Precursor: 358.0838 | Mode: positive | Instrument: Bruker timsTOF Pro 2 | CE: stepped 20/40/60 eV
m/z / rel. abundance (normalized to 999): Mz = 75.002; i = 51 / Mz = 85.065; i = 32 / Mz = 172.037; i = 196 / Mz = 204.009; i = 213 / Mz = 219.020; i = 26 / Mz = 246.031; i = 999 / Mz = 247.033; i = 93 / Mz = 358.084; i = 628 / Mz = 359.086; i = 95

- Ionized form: [M+H]+
- Suggest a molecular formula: C15H14F3N3O2S
- Elucidated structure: O=C(Nc1nc(-c2cccc(C(F)(F)F)c2)ns1)C1CCOCC1
- Title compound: N-{3-[3-(trifluoromethyl)phenyl]-1,2,4-thiadiazol-5-yl}oxane-4-carboxamide
